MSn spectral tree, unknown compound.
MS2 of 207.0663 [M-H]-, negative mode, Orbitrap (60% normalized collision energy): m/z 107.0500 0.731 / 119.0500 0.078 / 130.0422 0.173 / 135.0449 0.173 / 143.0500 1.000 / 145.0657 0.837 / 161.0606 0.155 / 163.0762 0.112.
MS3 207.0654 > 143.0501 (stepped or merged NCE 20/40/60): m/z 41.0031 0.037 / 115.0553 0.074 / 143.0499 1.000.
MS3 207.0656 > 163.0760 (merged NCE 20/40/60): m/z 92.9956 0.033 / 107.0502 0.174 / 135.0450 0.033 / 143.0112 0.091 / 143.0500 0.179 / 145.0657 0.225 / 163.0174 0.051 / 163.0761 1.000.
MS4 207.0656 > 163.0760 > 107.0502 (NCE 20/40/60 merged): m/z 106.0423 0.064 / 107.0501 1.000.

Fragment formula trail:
C11H11O4- -(CH4O3)-> C10H7O-
C11H11O4- -(CO2)-> C10H11O2- -(C3H4O)-> C7H7O-
- Elemental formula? C11H12O4
- Best-matching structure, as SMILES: O=C(O)c1ccc2c(c1O)CCCC2O
